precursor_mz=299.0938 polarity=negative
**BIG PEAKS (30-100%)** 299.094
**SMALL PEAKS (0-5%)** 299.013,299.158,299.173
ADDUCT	[M-H]-
FORMULA	C18H12N4O
INSTRUMENT	Orbitrap ID-X
COLLISION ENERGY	20% (normalized)
